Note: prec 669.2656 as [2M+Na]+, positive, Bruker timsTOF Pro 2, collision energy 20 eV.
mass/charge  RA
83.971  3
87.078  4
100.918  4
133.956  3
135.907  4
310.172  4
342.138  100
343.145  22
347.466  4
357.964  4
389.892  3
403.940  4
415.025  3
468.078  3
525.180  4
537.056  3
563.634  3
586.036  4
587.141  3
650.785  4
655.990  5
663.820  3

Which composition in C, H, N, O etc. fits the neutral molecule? C17H17N5O2. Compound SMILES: COc1ccc(NC(=O)c2cccc(C)c2)cc1-n1nnnc1C.
